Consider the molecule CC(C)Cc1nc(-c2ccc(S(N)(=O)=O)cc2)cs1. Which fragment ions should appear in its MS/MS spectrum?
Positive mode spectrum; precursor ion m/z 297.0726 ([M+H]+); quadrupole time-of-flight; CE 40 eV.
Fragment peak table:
m, 5-30%: [202.069,256.015,297.073]
s, >30%: [134.020,174.038,175.046,217.093,254.018]
Collision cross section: 173.5
